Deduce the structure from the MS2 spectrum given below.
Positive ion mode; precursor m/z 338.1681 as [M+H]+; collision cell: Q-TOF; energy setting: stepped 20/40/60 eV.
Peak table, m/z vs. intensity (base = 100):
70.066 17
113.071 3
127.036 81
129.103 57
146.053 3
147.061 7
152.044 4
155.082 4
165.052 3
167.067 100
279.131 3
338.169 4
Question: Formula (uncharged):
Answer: C17H21F2N3O2
Question: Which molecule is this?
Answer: N1-[cyclopropyl(2,5-difluorophenyl)methyl]-N2-methylpyrrolidine-1,2-dicarboxamide
Question: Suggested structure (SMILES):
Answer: CNC(=O)C1CCCN1C(=O)NC(c1cc(F)ccc1F)C1CC1
